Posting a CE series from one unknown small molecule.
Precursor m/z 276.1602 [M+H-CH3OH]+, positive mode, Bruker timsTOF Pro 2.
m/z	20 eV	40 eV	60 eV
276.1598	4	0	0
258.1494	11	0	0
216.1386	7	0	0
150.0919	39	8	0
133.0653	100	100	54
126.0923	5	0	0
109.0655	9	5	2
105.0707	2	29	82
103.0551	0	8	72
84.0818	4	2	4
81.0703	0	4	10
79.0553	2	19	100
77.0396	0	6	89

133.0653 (C9H9O+) dominates at low energy and 79.0553 (C6H7+) at high energy.
FORMULA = C17H25NO4
SMILES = CC(C(=O)NCC1(OCCO)CCOCC1)c1ccccc1
